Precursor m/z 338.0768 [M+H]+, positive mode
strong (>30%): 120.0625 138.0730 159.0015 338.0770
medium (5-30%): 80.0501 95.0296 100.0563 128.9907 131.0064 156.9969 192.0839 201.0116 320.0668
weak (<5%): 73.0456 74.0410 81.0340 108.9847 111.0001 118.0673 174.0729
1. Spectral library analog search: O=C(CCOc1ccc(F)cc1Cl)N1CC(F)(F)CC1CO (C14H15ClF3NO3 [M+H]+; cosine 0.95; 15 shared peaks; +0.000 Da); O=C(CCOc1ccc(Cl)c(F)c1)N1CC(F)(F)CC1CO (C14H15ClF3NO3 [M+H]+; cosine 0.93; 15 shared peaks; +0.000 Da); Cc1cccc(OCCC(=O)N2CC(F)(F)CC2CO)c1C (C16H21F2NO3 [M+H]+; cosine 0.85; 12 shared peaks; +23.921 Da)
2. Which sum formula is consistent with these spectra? C14H15ClF3NO3
3. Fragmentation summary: 201.0116 C9H7ClFO2+; 192.0839 C8H12F2NO2+; 138.0730 C5H10F2NO+; 131.0064 C6H5ClF+; 128.9907 C6H3ClF+; 120.0625 C5H8F2N+; 100.0563 C5H7FN+; 95.0296 C6H4F+
4. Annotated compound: 3-(3-chloro-4-fluorophenoxy)-1-[4,4-difluoro-2-(hydroxymethyl)pyrrolidin-1-yl]propan-1-one
5. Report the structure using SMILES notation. O=C(CCOc1ccc(F)c(Cl)c1)N1CC(F)(F)CC1CO
6. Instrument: Bruker timsTOF Pro 2
7. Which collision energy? stepped 20/40/60 eV
8. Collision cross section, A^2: 167.8
